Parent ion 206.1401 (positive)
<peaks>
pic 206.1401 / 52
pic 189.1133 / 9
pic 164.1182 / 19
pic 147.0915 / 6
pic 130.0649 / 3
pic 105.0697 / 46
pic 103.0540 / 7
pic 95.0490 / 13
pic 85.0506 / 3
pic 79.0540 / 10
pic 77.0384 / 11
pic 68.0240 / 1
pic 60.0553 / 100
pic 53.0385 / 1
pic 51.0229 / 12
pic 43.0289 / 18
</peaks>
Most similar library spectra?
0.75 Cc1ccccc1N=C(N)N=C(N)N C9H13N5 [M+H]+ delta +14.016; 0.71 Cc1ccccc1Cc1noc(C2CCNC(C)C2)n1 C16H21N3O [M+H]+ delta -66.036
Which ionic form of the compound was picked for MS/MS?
[M+H]+
Anyone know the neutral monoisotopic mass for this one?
205.1327
Formulas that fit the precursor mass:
C10H15N5 (+0.4 ppm)
What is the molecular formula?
C10H15N5
Are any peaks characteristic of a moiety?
77.0384 = phenyl
Structural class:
Organonitrogen compounds / Guanidines
Title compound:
Phenformin
In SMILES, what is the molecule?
NC(N)=NC(N)=NCCc1ccccc1
Instrument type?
Orbitrap ID-X, MSn scans merged into one pseudo-MS2
CE:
merged NCE 20/30/40/60
